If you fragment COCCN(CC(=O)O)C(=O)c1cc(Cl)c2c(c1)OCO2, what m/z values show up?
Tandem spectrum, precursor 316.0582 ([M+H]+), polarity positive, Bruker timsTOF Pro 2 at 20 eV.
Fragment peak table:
# MAJOR [> 30 %]
182.9856 [C8H4ClO3+]
# MODERATE [5–30 %]
88.0762 [C4H10NO+], 284.0333 [C12H11ClNO5+]
